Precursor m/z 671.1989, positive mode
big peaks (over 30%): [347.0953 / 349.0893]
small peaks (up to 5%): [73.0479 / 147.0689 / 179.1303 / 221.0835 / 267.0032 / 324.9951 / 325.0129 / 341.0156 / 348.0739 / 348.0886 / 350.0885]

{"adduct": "[2M+Na]+", "formula": "C16H18ClFN2O2", "groups": "amide; lactam; benzene ring; aryl fluoride; aryl chloride", "smiles": "c1(Cl)cc(F)ccc1C1(CNC(=O)C2CCNC(=O)C2)CC1", "instrument": "Bruker timsTOF Pro 2", "collision_energy": "60 eV", "ccs": "241.0"}
